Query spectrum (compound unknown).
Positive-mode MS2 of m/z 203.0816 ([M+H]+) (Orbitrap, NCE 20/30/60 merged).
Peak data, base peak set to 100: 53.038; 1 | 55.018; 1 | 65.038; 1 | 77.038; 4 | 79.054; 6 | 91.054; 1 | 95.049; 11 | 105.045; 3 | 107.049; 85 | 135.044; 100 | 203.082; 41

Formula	C11H10N2O2
Groups	carboxylic acid; benzene ring; imidazole
Smiles	O=C(O)c1ccc(Cn2ccnc2)cc1
